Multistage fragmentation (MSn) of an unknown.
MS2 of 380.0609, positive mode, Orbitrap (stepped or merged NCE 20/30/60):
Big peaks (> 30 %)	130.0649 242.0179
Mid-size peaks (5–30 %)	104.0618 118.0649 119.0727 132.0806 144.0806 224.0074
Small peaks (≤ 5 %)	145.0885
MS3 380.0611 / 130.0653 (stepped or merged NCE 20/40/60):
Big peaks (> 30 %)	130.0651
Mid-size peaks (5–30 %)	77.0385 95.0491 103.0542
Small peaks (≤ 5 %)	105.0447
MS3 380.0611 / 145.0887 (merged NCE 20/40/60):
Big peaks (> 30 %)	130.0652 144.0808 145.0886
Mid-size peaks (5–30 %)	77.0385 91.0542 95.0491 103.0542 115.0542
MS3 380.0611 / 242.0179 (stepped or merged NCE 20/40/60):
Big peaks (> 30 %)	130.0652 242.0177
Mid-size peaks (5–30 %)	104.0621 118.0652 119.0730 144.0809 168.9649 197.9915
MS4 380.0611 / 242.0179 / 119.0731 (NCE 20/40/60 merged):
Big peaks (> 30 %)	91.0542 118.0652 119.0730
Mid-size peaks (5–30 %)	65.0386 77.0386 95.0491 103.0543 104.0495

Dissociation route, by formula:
C16H19BrN3O3+, minus C7H11BrN2O3 gives C9H8N+
C16H19BrN3O3+, minus C6H8BrN2O3 gives C10H11N+
C16H19BrN3O3+, minus C6H6N2O2 gives C10H13BrNO+
Q: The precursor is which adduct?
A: [M+H]+
Q: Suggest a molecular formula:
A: C16H18BrN3O3
Q: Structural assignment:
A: N(Cc1cc(C)no1)C(=O)N1CCOC(c2ccccc2Br)C1
